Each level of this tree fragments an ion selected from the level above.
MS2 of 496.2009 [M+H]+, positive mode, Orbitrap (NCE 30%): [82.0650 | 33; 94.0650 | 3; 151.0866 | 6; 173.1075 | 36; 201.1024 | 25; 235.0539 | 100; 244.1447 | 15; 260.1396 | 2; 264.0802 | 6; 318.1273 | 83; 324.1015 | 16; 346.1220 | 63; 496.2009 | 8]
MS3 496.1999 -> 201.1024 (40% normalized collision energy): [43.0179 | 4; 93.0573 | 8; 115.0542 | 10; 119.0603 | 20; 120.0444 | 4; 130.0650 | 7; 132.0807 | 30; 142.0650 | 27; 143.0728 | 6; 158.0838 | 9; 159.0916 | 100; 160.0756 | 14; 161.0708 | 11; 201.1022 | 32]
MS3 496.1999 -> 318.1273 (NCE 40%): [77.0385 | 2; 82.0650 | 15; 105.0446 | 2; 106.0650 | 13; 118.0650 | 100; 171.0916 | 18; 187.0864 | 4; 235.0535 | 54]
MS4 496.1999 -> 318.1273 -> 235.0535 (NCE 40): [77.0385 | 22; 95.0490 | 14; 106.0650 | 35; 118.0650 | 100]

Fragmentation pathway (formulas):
C25H30N5O4S+ -(C13H17N3O3S)-> C12H13N2O+
C25H30N5O4S+ -(C9H10N2O2)-> C16H20N3O2S+ -(C5H9N)-> C11H11N2O2S+
FORMULA: C25H29N5O4S
SMILES: CC(=O)Nc1ccc(NC(=O)C2CCN(S(=O)(=O)c3c(C)nn(-c4ccccc4)c3C)CC2)cc1
NAME: 1-[(3,5-DIMETHYL-1-PHENYL-1H-PYRAZOL-4-YL)SULFONYL]-N-(4-ACETAMIDOPHENYL)PIPERIDINE-4-CARBOXAMIDE
